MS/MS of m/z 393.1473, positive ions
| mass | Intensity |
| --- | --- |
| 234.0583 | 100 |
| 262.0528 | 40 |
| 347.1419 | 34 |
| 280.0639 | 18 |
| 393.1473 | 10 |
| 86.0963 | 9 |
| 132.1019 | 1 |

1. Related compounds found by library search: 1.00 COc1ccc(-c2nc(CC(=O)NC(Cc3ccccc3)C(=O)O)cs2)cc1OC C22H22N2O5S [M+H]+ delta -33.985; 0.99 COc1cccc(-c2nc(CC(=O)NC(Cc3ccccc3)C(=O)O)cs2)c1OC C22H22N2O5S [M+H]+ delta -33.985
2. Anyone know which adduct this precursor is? [M+H]+
3. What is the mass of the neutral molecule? 392.1406
4. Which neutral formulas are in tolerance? C19H24N2O5S (-1.5 ppm), C11H26ClFN6O4S (-2.2 ppm), C18H30FO2PS2 (-2.2 ppm), C12H21FN8O4S (+2.5 ppm), C19H21F5O3 (-2.7 ppm); 72 CHNOPSFCl formulas within 5 ppm
5. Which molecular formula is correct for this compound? C19H24N2O5S
6. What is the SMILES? COc1cccc(-c2nc(CC(=O)NC(CC(C)C)C(=O)O)cs2)c1OC
7. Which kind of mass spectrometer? Orbitrap ID-X
8. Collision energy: NCE 30
